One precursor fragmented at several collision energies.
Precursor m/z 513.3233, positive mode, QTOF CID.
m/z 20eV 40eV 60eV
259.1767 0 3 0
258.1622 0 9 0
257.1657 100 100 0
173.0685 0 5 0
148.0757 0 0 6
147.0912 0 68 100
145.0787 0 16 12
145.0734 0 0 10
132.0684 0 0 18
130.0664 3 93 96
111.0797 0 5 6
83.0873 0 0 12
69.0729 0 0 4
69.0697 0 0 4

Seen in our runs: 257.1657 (C16H21N2O+) tops the low-energy scan, 147.0912 (C9H11N2+) tops the high-energy scan.
Question: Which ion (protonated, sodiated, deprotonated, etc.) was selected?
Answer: [2M+H]+
Question: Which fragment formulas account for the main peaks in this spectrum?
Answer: 257.1657 C16H21N2O+; 147.0912 C9H11N2+; 132.0684 C8H8N2+; 130.0664 C9H8N+; 83.0873 C6H11+
Question: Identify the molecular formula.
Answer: C16H20N2O
Question: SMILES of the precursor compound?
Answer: C=CC(C)(C)CC(=O)Nc1c(C)[nH]c2ccccc12
